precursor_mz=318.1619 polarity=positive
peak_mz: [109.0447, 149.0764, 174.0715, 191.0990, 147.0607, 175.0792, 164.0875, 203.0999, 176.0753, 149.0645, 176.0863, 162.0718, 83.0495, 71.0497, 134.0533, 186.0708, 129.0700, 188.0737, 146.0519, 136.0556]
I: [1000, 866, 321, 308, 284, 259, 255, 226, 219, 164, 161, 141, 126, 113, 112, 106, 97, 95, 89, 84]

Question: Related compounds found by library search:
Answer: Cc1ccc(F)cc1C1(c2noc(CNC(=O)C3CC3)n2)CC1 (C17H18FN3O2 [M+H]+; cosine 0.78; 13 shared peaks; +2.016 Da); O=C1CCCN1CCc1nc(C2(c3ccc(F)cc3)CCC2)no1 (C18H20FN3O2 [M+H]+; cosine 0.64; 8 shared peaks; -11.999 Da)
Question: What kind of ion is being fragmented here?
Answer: [M+H]+
Question: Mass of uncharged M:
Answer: 317.1540
Question: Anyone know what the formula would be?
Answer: C17H20FN3O2
Question: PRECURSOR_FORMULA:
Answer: C17H21FN3O2+
Question: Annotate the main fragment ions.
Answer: 203.0999 C12H12FN2+; 191.0990 C11H12FN2+; 149.0764 C10H10F+; 147.0607 C10H8F+; 109.0447 C7H6F+
Question: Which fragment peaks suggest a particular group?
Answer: 109.0447 = fluorobenzyl
Question: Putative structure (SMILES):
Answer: Cc1ccc(F)cc1C1(c2noc(C3OCCC3CN)n2)CC1
Question: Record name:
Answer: 1-[(2S,3S)-2-{3-[1-(5-fluoro-2-methylphenyl)cyclopropyl]-1,2,4-oxadiazol-5-yl}oxolan-3-yl]methanamine
Question: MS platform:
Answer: Bruker timsTOF Pro 2
Question: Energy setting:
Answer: 40 eV
Question: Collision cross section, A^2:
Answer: 172.0
